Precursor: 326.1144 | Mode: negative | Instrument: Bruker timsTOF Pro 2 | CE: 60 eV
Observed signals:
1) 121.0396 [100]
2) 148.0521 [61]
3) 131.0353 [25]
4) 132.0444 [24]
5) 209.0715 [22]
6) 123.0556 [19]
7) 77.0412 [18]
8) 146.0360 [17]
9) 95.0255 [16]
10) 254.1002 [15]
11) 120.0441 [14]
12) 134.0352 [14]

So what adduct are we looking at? [M-H]-
What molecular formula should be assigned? C17H17N3O4
Notes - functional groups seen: carboxylic acid, amide, benzene ring, pyrimidine
Compound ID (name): 4-{3-ethyl-4-oxo-3H,4H,5H,6H,7H,8H-pyrido[3,4-d]pyrimidine-7-carbonyl}benzoic acid
2D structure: CCn1cnc2c(c1=O)CCN(C(=O)c1ccc(C(=O)O)cc1)C2
